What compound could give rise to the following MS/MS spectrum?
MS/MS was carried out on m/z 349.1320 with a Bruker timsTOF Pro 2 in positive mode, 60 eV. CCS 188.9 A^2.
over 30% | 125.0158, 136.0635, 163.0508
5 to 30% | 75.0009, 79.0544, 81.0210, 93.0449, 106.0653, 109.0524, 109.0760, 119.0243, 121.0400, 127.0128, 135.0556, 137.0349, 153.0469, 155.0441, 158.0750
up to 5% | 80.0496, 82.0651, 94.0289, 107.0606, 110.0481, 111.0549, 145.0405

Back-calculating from [M+H]+, 349.1320 - 1.0073 yields a neutral mass of 348.1247 Da.
Elemental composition C18H21ClN2O3 (+1.9 ppm, RDBE 9), picked from 90 formulas within 10 ppm.
Can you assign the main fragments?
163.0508 C8H7N2O2+, loss of C10H15ClO
153.0469 C9H10Cl+, loss of C9H12N2O3
136.0635 C7H8N2O+, loss of C11H14ClO2
135.0556 C7H7N2O+, loss of C11H15ClO2
125.0158 C7H6Cl+, loss of C11H16N2O3; chlorobenzyl
121.0400 C6H5N2O+, loss of C12H17ClO2
119.0243 C6H3N2O+, loss of C12H19ClO2
106.0653 C7H8N+, loss of C11H14ClNO3
93.0449 C5H5N2+, loss of C13H17ClO3
Each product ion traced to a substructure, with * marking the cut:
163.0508 *CCn1cc(NC(*)=O)ccc1=O
153.0469 *C(C)(C)c1cccc(Cl)c1
136.0635 *CCn1cc(N*)ccc1=O
135.0556 *CCn1cc(N*)ccc1=O
Verdict: COCCn1cc(NC(=O)C(C)(C)c2cccc(Cl)c2)ccc1=O (formula C18H21ClN2O3).
